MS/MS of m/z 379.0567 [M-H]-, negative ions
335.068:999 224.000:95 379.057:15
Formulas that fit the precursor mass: C11H17Cl2F3N4O3 (+2.6 ppm), C14H15F3N2O5S (-3.7 ppm), C16H22Cl2O4S (+6.3 ppm), C13H20Cl2F2O6 (+9.1 ppm); 191 CHNOPSFCl formulas within 10 ppm. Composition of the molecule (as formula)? C14H15F3N2O5S. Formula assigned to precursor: C14H14F3N2O5S-. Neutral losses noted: CO2 (carbon dioxide) to 335.068. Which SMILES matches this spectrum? CC1(CNS(=O)(=O)c2ccc(C(=O)O)c(C(F)(F)F)c2)CCC(=O)N1. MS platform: Bruker timsTOF Pro 2. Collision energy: 20 eV. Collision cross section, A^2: 182.2.
